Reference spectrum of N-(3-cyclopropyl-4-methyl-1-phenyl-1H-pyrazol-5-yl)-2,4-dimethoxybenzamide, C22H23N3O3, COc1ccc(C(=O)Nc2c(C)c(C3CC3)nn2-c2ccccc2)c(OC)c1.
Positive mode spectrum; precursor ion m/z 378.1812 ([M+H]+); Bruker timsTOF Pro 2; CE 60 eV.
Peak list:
dominant (30-100%)	165.0553 122.0372
intermediate (5-30%)	150.0319 135.0449 77.0396 107.0135 92.0264
minor (0-5%)	107.0498 109.0656 79.0186 94.0420 137.0608
Collision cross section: 193.7
